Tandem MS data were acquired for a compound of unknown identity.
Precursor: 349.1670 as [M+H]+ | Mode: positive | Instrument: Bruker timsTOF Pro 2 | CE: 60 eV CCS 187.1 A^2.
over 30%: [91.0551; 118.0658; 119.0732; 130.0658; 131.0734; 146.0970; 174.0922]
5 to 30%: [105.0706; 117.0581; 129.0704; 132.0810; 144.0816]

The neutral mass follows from [M+H]+ as 349.1670 - 1.0073 = 348.1597 Da.
There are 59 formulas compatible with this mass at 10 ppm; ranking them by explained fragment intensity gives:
C17H21FN4O3 -0.1 ppm, 100%
C18H25N2O3P -1.6 ppm, 100%
C20H20N4O2 +3.2 ppm, 100%
C15H21ClN8 +5.6 ppm, 100%
C15H21ClN8 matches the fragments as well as C20H20N4O2; still, the formula is C20H20N4O2 (+3.2 ppm, RDBE 13).
Subformula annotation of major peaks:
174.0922 C11H12NO+, loss of C9H9N3O
146.0970 C10H12N+, loss of C10H9N3O2
132.0810 C9H10N+, loss of C11H11N3O2
131.0734 C9H9N+, loss of C11H12N3O2
130.0658 C9H8N+, loss of C11H13N3O2
129.0704 C10H9+, loss of C10H12N4O2
119.0732 C8H9N+, loss of C12H12N3O2
118.0658 C8H8N+, loss of C12H13N3O2
91.0551 C7H7+, loss of C13H14N4O2; benzyl/tropylium
Answer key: 6-({[3-(2-oxopyrrolidin-1-yl)phenyl]methyl}amino)-N-(prop-2-yn-1-yl)pyridine-3-carboxamide (C20H20N4O2); SMILES C#CCNC(=O)c1ccc(NCc2cccc(N3CCCC3=O)c2)nc1
